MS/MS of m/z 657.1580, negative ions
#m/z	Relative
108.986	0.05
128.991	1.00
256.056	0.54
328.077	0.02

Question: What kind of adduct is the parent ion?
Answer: [2M-H]-
Question: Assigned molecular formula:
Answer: C15H17ClFNO4
Question: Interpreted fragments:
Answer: 128.991 C6H3ClF-
Question: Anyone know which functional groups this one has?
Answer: carboxylic acid; amide; benzene ring; aryl fluoride; aryl chloride
Question: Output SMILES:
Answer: O=C(O)CCN(C(=O)c1ccc(Cl)cc1F)C1CCOCC1
Question: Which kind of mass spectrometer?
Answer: Bruker timsTOF Pro 2
Question: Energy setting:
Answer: 60 eV
Question: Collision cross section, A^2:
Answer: 246.1
